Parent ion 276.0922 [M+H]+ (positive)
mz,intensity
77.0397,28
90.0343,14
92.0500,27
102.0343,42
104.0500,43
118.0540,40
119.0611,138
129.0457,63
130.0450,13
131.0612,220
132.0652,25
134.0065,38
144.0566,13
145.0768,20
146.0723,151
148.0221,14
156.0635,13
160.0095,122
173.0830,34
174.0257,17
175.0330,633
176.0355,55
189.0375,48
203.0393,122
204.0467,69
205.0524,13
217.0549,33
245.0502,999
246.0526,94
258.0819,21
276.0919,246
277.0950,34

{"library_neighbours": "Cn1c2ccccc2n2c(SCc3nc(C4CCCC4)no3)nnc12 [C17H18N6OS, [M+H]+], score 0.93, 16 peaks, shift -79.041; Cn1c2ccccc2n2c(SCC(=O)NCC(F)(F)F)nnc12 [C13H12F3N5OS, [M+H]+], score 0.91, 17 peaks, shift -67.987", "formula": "C12H13N5OS", "fragments": "245.0502 C11H9N4OS+; 203.0393 C9H7N4S+; 173.0830 C9H9N4+", "groups": "amide; thioether; benzene ring; imidazole", "smiles": "CNC(=O)CSc1nnc2n(C)c3ccccc3n12", "instrument": "Bruker timsTOF Pro 2", "collision_energy": "20/40/60 eV combined", "ccs": "157.5"}
